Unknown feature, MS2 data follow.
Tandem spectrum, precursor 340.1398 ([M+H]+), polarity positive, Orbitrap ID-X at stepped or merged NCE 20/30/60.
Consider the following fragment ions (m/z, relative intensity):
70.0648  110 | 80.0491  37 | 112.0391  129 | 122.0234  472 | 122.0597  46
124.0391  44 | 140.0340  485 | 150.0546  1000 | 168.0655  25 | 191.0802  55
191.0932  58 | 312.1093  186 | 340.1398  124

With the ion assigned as [M+H]+, the free molecule has mass 340.1398 - 1.0073 = 339.1325.
25 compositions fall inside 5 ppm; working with C17H17N5O3 (-1.8 ppm; RDBE 12).
Main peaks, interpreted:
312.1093 C15H14N5O3+, loss of ethylene (C2H4)
150.0546 C8H8NO2+, loss of C9H10N4O
122.0234 C6H4NO2+, loss of C11H14N4O
112.0391 C5H6NO2+, loss of C12H12N4O
70.0648 C4H8N+, loss of C13H10N4O3; pyrrolinium (proline/pyrrolidine immonium)
Fragmentation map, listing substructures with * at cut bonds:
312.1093 *Oc1ncccc1C(=O)N1CCC(Oc2nccnc2C#N)C1
150.0546 *C(=O)c1cccnc1OCC
122.0234 *Oc1ncccc1C(*)=O
112.0391 *OC1CCN(C(*)=O)C1
The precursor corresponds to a C17H17N5O3 species with structure CCOc1ncccc1C(=O)N1CCC(Oc2nccnc2C#N)C1.
